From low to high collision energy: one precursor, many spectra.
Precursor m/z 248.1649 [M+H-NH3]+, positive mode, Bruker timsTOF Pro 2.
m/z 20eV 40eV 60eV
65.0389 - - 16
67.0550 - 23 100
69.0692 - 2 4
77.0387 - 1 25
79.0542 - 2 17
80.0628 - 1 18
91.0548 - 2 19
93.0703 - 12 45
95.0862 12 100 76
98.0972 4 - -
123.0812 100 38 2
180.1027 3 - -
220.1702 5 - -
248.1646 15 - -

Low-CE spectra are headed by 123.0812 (C8H11O+); high-CE spectra are headed by 67.0550 (C5H7+).
Q: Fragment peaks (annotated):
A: 123.0812 C8H11O+; 95.0862 C7H11+; 93.0703 C7H9+; 91.0548 C7H7+; 80.0628 C6H8+; 79.0542 C6H7+; 77.0387 C6H5+; 67.0550 C5H7+
Q: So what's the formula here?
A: C15H24N2O2
Q: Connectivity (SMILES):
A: C1(N(CC(N)=O)C(=O)C2=CCCCCC2)CCCC1
